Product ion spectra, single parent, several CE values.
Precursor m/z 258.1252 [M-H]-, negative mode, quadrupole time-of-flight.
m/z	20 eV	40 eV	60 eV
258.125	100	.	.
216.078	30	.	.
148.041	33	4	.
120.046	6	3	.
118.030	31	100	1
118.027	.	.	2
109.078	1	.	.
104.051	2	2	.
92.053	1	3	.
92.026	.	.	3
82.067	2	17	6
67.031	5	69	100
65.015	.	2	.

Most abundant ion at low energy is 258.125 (C14H16N3O2-); at high energy it is 67.031 (C3H3N2-).
Composition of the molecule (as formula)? C14H17N3O2
SMILES: CC(C)n1nccc1C(=O)Nc1ccc(CO)cc1
